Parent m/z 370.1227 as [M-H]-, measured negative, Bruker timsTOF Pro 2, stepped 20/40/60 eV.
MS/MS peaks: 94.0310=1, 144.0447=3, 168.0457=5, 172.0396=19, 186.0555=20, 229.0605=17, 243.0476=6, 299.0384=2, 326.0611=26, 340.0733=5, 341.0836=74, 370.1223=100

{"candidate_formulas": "C19H21N3O3S (-1.0 ppm), C12H23F5NO4P (+4.0 ppm), C10H21F4N3O7 (-4.3 ppm), C13H26ClN3O5S (+4.9 ppm), C24H18FNO2 (-5.9 ppm); 95 CHNOPSFCl formulas within 10 ppm", "formula": "C19H21N3O3S", "precursor_ion": "C19H20N3O3S-", "fragments": "341.0836 C17H15N3O3S-; 326.0611 C16H12N3O3S-; 186.0555 C11H8NO2-", "smiles": "CCOc1cc2c(c3[nH]c(C(=O)NCc4nc(C)cs4)cc13)OC(C)C2", "name": "5-ethoxy-2-methyl-N-[(4-methyl-1,3-thiazol-2-yl)methyl]-2H,3H,8H-furo[3,2-g]indole-7-carboxamide"}
